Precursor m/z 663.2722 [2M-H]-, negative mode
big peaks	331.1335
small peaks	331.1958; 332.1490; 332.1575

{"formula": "C17H21ClN4O", "fragments": "331.1335 C17H20ClN4O-", "smiles": "O=C(NCC1CCN(Cc2ccccc2Cl)CC1)c1cc[nH]n1", "instrument": "Bruker timsTOF Pro 2", "collision_energy": "stepped 20/40/60 eV", "ccs": "246.1"}
